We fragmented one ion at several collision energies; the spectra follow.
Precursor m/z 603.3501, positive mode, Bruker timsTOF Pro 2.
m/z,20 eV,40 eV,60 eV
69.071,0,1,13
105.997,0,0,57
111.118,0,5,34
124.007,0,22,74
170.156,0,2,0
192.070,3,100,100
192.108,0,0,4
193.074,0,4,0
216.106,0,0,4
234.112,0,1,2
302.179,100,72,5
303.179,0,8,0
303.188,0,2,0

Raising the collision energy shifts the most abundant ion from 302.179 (C15H28NO3S+) to 192.070 (C7H14NO3S+).
adduct: [2M+H]+
fragments: 302.179 C15H28NO3S+; 192.070 C7H14NO3S+; 124.007 C2H6NO3S+; 111.118 C8H15+; 105.997 C2H4NO2S+; 69.071 C5H9+
formula: C15H27NO3S
smiles: CC1CCC(NC(=O)CS(=O)(=O)C2CCCC2)C(C)C1
